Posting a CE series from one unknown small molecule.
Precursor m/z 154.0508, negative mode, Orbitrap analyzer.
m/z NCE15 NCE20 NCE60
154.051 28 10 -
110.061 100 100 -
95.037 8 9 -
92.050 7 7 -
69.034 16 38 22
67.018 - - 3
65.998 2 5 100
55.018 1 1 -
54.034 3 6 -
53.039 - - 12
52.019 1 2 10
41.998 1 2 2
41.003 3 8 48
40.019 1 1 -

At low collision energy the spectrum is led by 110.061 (C6H8NO-); at high energy, 65.998 (C3NO-) takes over.
ADDUCT	[M-H]-
FRAGMENTS	110.061 C6H8NO-, 65.998 C3NO-
FORMULA	C7H9NO3
SMILES	CCc1onc(C)c1C(=O)O
